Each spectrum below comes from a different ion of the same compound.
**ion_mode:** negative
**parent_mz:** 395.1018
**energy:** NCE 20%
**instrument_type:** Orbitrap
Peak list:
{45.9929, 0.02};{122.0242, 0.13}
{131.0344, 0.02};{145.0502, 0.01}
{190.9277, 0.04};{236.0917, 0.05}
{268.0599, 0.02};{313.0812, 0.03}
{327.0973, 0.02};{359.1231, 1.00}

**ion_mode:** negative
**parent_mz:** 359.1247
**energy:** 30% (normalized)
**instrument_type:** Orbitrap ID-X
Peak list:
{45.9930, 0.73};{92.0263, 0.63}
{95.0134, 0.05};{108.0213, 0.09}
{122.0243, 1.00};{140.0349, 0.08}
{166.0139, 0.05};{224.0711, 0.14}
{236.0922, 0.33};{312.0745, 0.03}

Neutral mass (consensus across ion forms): 360.1324 from 395.1018 as [M+Cl]-, 360.1320 from 359.1247 as [M-H]-
formula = C18H20N2O6
fragments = from the [M-H]- precursor, 236.0922 C12H14NO4-; 224.0711 C14H10NO2-; 122.0243 C6H4NO2-; 92.0263 C6H4O-; 45.9930 NO2-
class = Organoheterocyclic compounds > Pyridines and derivatives > Hydropyridines
name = nitrendipine
smiles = CCOC(=O)C1=C(C)NC(C)=C(C(=O)OC)C1c1cccc([N+](=O)[O-])c1
